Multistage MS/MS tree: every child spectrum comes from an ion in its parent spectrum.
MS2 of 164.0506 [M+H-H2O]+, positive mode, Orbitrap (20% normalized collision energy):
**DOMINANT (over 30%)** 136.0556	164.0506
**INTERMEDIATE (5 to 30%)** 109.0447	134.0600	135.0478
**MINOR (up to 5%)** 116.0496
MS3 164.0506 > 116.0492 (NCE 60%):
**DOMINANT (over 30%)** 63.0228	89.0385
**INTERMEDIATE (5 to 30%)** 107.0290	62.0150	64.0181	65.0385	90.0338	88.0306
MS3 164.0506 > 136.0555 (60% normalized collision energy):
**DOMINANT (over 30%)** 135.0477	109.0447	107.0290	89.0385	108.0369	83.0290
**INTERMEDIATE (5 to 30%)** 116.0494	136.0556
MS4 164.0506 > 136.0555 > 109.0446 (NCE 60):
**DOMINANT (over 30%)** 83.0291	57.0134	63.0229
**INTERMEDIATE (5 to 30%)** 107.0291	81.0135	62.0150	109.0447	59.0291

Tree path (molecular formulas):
C9H7FNO+ -(CHFO)-> C8H6N+
C9H7FNO+ -(CO)-> C8H7FN+ -(CHN)-> C7H6F+
formula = C9H8FNO2
smiles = O=C(O)C1(c2ccc(F)cn2)CC1
